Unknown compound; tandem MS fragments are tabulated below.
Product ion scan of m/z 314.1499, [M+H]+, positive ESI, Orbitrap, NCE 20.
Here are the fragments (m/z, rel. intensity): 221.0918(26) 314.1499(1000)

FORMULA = C17H19N3O3
SMILES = CC(=O)c1c(N2CCOCC2)nc(=O)n(-c2ccccc2)c1C
NAME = 5-acetyl-6-methyl-4-(4-morpholinyl)-1-phenyl-2(1H)-pyrimidinone
